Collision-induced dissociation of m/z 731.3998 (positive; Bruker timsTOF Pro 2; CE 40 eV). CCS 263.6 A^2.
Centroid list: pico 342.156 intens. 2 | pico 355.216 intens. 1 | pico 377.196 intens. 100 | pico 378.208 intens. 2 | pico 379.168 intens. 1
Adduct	[2M+Na]+
Formula	C20H26N4O2
Precursor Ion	C40H52N8NaO4+
Rdbe	10
